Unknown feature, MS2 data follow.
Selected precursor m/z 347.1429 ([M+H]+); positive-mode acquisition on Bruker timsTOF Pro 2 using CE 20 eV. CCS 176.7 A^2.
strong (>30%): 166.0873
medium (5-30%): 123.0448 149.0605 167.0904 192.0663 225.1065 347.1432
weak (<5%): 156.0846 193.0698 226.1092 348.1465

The [M+H]+ assignment implies a neutral mass of 347.1429 - 1.0073 = 346.1356 Da.
Taking C18H22N2O3S from the 78 candidates at 10 ppm (+1.5 ppm error, RDBE 9).
Fragment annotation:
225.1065 C11H17N2OS+, loss of C7H6O2
192.0663 C10H10NO3+, loss of C8H13NS
166.0873 C9H12NO2+, loss of C9H11NOS
149.0605 C9H9O2+, loss of C9H14N2OS
123.0448 C7H7O2+, loss of C11H16N2OS
Structural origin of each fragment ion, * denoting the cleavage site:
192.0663 *C(=O)N1CCOc2cc(O)ccc2C1
166.0873 *N1CCOc2cc(O)ccc2C1
149.0605 *CCOc1cc(O)ccc1C*
Formula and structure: C18H22N2O3S; CC(CNC(=O)N1CCOc2cc(O)ccc2C1)Cc1cccs1
